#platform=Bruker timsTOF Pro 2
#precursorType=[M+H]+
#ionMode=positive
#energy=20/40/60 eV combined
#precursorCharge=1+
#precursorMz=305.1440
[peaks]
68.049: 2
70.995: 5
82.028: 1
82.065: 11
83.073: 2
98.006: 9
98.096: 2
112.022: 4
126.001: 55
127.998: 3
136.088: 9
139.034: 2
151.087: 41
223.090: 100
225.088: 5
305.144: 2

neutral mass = 304.1358
precursor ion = C15H21N4OS+
fragments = 223.090 C11H15N2OS+; 126.001 C5H4NOS+; 82.065 C5H8N+
formula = C15H20N4OS
rdbe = 8
groups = amide, piperidine, pyrazole, thiazole
smiles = Cc1cnn(CC2CCCCN2C(=O)c2scnc2C)c1
